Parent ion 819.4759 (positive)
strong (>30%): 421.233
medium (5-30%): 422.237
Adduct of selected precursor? [2M+Na]+. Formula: C21H30N6O2. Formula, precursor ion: C42H60N12NaO4+. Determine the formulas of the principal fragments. 421.233 C21H30N6NaO2+. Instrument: Bruker timsTOF Pro 2. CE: 40 eV. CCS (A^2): 289.6.
